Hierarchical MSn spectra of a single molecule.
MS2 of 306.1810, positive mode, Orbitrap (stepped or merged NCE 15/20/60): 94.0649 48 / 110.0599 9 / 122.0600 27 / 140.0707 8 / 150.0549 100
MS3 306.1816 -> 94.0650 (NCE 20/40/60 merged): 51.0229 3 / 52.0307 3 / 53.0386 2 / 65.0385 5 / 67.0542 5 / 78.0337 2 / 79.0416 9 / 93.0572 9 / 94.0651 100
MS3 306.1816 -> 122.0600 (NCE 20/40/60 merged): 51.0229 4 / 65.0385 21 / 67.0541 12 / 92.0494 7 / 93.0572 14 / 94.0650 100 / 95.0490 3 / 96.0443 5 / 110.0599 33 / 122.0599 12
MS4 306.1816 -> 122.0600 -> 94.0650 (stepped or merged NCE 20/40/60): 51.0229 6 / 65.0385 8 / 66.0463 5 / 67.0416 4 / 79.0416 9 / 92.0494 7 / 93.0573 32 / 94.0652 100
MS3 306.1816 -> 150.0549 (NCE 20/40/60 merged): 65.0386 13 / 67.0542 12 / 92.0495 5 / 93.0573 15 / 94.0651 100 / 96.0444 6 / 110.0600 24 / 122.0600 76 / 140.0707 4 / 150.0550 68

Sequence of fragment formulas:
C16H24N3O3+ -(C10H16N2O3)-> C6H8N+
C16H24N3O3+ -(C9H16N2O2)-> C7H8NO+ -(CO)-> C6H8N+
C16H24N3O3+ -(C8H16N2O)-> C8H8NO2+
Adduct	[M+H]+
Formula	C16H23N3O3
Smiles	Cc1ccn(CC(=O)N2CCNC(=O)C2CC(C)C)c(=O)c1
Name	4-[2-(4-methyl-2-oxo-1,2-dihydropyridin-1-yl)acetyl]-3-(2-methylpropyl)piperazin-2-one
